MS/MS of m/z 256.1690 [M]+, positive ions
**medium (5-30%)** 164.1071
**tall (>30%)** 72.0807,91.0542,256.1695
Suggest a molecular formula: C17H22NO+. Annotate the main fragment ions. 164.1071 C10H14NO+; 91.0542 C7H7+; 72.0807 C4H10N+. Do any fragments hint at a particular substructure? 91.0542 = benzyl/tropylium. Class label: Phenylmethylamines. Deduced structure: C[N+](C)(CCOc1ccccc1)Cc1ccccc1. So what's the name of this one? Bephenium. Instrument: Orbitrap ID-X. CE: NCE 20.
